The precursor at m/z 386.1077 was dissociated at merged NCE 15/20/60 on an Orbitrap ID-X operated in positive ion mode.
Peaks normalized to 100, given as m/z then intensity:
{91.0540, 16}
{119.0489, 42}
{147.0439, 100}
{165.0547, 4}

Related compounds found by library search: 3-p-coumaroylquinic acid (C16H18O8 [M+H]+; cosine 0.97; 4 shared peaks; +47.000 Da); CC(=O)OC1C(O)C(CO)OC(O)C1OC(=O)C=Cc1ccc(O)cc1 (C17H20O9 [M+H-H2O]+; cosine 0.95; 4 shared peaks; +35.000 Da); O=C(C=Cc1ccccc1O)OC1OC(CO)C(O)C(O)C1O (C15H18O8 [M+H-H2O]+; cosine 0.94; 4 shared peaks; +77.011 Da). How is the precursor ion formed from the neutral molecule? [M+NH4]+. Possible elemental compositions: C16H16O10 (-1.3 ppm), C14H22Cl2F4S (-4.5 ppm), C17H18Cl2F4 (+4.6 ppm); 80 CHNOPSFCl formulas within 5 ppm. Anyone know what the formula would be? C16H16O10. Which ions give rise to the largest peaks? 147.0439 C9H7O2+; 119.0489 C8H7O+; 91.0540 C7H7+. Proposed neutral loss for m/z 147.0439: C7H13NO8. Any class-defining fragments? 147.0439 = coumaroyl acylium, 91.0540 = benzyl/tropylium. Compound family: Phenylpropanoids and polyketides > Cinnamic acids and derivatives > Hydroxycinnamic acids and derivatives. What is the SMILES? COC(=O)C(O)(CC(=O)O)C(OC(=O)C=Cc1ccc(O)cc1)C(=O)O. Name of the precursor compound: 3-hydroxy-2-[(E)-3-(4-hydroxyphenyl)prop-2-enoyl]oxy-3-methoxycarbonylpentanedioic acid.
